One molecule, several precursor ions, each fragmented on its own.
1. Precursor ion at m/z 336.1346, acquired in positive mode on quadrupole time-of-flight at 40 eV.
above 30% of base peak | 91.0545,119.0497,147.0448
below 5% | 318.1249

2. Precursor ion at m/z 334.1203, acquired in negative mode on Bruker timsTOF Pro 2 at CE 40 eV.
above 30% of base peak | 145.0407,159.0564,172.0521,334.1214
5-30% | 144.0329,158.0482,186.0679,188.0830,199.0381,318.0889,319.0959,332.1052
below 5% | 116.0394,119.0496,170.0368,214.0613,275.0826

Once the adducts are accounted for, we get 335.1273 from 336.1346 as [M+H]+; 335.1276 from 334.1203 as [M-H]-.
1. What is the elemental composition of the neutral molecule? C19H17N3O3
2. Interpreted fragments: from the [M-H]- precursor, 318.0889 C18H12N3O3-, 186.0679 C10H8N3O-, 172.0521 C9H6N3O-, 159.0564 C9H7N2O-, 145.0407 C8H5N2O-
3. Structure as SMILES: CN(Cc1nc2ccccc2c(=O)[nH]1)C(=O)c1ccc2c(c1)COC2
